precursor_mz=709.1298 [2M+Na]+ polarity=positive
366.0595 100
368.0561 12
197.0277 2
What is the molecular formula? C18H17NO2S2
Label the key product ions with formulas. 366.0595 C18H17NNaO2S2+
MS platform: Bruker timsTOF Pro 2
Which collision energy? 40 eV
Collision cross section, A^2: 250.3
